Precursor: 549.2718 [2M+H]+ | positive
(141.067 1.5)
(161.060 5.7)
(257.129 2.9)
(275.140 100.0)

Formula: C15H18N2O3
Precursor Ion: C30H37N4O6+
Rdbe: 8
Smiles: C=CCOc1ccccc1C(=O)NCC1CCC(=O)N1
Instrument: Bruker timsTOF Pro 2
Collision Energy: 20 eV
Ccs: 229.2
